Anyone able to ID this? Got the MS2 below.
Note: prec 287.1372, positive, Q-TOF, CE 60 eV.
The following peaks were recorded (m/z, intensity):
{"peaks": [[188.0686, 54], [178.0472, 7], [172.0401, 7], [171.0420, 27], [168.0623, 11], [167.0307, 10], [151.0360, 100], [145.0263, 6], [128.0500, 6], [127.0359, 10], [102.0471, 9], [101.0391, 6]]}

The [M+H]+ assignment implies a neutral mass of 287.1372 - 1.0073 = 286.1299 Da.
Mass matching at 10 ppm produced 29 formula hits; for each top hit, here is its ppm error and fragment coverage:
C9H23FN4OS2 +0.7 ppm, 72%
C14H17F3N2O +2.2 ppm, 89%
C12H22N4S2 +4.7 ppm, 46%
C14H20F2N2S -5.6 ppm, 50%
C17H16F2N2 +6.2 ppm, 53%
C14H17F3N2O is favoured by the fragmentation data (+2.2 ppm; RDBE 6).
Which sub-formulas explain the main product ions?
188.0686 C9H9F3N+, loss of C5H9NO
171.0420 C9H6F3+, loss of C5H12N2O
168.0623 C9H8F2N+, loss of C5H10FNO
145.0263 C7H4F3+, loss of C7H14N2O
128.0500 C9H6N+, loss of C5H12F3NO
127.0359 C7H5F2+, loss of C7H13FN2O
Matched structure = 2-[(2-methylprop-2-en-1-yl)amino]-2-[3-(trifluoromethyl)phenyl]propanamide, C14H17F3N2O, C=C(C)CNC(C)(C(N)=O)c1cccc(C(F)(F)F)c1
